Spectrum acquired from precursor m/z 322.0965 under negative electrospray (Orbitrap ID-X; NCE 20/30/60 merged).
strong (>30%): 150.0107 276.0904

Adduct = [M+HCOO]-
Neutral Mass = 277.0982
Candidate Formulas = C14H16ClN3O (+0.4 ppm), C7H15F4N5S (-0.5 ppm), C13H16N3O2P (+1.0 ppm), C10H17FN3O3P (-3.1 ppm), C12H20FNOS2 (+4.6 ppm); 11 CHNOPSFCl formulas within 5 ppm
Formula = C14H16ClN3O
Groups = amide; secondary amine; benzene ring; indole; pyrrolidine; aryl chloride
Smiles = O=C(NCC1CCNC1)c1cc2cc(Cl)ccc2[nH]1
